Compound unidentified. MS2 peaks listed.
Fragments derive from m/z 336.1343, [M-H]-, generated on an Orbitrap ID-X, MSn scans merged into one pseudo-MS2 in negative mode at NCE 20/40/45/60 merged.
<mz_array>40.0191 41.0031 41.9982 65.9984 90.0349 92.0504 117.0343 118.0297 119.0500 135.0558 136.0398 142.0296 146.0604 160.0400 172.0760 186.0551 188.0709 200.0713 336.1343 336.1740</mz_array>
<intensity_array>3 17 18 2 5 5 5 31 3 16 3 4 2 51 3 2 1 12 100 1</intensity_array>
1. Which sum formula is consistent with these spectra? C19H19N3O3
2. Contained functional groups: amide; benzene ring; pyridine
3. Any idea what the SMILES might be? Cc1ccc(C(=O)NCCCNc2cc(=O)oc3ccccc23)cn1
4. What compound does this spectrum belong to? 6-methyl-N-{3-[(2-oxo-2H-chromen-4-yl)amino]propyl}nicotinamide
